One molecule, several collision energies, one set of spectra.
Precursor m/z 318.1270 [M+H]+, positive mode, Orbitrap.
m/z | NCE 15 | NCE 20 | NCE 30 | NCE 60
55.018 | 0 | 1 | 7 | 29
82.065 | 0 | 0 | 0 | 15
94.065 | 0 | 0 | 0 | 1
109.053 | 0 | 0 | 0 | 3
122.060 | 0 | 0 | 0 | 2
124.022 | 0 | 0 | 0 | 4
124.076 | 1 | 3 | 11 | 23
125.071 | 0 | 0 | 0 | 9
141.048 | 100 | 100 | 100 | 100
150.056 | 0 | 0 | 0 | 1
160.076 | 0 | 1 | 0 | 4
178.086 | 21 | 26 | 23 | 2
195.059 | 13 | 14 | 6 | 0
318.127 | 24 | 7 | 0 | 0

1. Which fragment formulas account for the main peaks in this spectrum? 195.059 C9H11N2OS+, 178.086 C10H12NO2+, 141.048 C6H9N2S+, 124.076 C7H10NO+, 82.065 C5H8N+, 55.018 C3H3O+
2. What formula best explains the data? C16H19N3O2S
3. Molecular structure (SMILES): COc1ccccc1NC(=O)CCSc1nc(C)cc(C)n1
4. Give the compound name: 3-[(4,6-dimethyl-2-pyrimidinyl)sulfanyl]-N-(2-methoxyphenyl)propanamide
